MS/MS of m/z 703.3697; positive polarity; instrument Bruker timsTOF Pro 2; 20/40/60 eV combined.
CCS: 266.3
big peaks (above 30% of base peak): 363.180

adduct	[2M+Na]+
formula	C19H24N4O2
precursor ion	C38H48N8NaO4+
fragments	363.180 C19H24N4NaO2+
